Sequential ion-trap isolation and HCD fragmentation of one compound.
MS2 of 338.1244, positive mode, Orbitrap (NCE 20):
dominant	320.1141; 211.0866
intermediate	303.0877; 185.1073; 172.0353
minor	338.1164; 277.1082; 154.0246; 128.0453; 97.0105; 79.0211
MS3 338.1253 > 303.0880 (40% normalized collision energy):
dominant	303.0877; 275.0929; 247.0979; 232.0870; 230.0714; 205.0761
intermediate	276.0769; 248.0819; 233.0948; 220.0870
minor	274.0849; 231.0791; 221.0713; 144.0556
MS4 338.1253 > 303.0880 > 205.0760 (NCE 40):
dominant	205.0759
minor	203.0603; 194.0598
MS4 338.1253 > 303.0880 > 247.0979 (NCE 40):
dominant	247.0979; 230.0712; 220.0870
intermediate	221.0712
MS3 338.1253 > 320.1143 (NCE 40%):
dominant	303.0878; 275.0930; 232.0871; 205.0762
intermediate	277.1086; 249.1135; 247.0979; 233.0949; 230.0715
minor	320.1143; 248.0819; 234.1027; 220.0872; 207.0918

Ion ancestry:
C17H16N5O3+ -(H5NO)-> C17H11N4O2+ -(C2O2)-> C15H11N4+
C17H16N5O3+ -(H2O)-> C17H14N5O2+
{"adduct": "[M+H]+", "formula": "C17H15N5O3", "smiles": "C(=O)(Nc1ccccc1Nc1ccccc1)c1[nH]c(=O)[nH]c(=O)c1N"}
